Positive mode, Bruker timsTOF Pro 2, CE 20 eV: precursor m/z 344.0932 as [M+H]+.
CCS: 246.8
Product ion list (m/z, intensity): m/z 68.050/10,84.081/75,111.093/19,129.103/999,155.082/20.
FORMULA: C15H19Cl2N3O2
RDBE: 7
SMILES: CC1CCNC(=O)C1NC(=O)NCCc1cc(Cl)cc(Cl)c1
